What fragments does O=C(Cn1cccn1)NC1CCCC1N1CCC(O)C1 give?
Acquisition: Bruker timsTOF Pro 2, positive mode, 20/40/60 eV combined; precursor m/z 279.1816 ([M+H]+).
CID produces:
81.045 / 28, 84.081 / 9, 96.081 / 6,
126.067 / 19, 154.123 / 4, 192.114 / 83,
279.182 / 100
Ion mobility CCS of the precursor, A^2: 163.2
